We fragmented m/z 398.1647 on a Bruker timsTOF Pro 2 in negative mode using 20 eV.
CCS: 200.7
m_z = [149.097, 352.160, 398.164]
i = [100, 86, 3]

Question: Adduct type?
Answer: [M+HCOO]-
Question: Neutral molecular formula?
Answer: C18H27NO4S
Question: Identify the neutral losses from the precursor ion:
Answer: CH2O2 (formic acid from the adduct) to 352.160
Question: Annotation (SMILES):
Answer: CC(C)(C)c1cccc(OCCNC(=O)C2CCS(=O)(=O)CC2)c1
